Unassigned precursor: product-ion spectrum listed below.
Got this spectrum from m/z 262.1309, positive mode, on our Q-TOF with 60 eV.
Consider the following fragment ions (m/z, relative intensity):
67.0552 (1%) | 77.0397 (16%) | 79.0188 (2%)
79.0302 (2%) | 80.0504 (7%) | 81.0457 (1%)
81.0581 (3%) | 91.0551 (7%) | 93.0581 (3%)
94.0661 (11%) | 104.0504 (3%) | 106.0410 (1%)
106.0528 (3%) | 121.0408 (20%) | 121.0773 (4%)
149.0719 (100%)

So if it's [M+H]+, the molecule itself is 262.1309 - 1.0073 = 261.1236 Da.
Only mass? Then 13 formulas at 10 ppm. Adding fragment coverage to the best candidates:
C12H15N5O2 +4.0 ppm, 100%
C9H19ClF3N3 +6.4 ppm, 67%
C7H16ClN9 +7.3 ppm, 98%
C7H15F4N5O +9.0 ppm, 59%
C7H13F2N9 -9.9 ppm, 100%
The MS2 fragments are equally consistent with C12H15N5O2 and with C7H13F2N9; C12H15N5O2 is the formula (+4.0 ppm, RDBE 8).
Here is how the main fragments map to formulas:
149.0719 C8H9N2O+, loss of C4H7N3O
121.0773 C7H9N2+, loss of C5H7N3O2
121.0408 C6H5N2O+, loss of C6H11N3O
Interpreted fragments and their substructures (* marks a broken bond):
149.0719 *C(=O)c1[nH]nc2c1CCCC2
121.0773 *c1[nH]nc2c1CCCC2
Answer: C12H15N5O2, CC(NC(=O)c1[nH]nc2c1CCCC2)c1ncon1
Closely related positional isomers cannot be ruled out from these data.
